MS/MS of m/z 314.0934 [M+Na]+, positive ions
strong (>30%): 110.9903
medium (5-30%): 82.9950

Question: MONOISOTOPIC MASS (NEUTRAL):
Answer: 291.1041
Question: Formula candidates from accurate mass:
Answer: C14H17N3O2S (+0.1 ppm), C9H18ClN7S (+3.0 ppm), C9H12F3N7O (-4.7 ppm), C10H13N9S (+9.3 ppm); 36 CHNOPSFCl formulas within 10 ppm
Question: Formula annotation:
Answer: C14H17N3O2S
Question: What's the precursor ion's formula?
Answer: C14H17N3NaO2S+
Question: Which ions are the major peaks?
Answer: 110.9903 C5H3OS+; 82.9950 C4H3S+
Question: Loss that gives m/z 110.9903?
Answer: C9H14N3NaO
Question: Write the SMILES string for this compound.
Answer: CC(C)c1nc(C2CCCN2C(=O)c2ccsc2)no1
Question: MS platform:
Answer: Bruker timsTOF Pro 2
Question: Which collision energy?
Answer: 60 eV
Question: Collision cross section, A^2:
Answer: 178.5
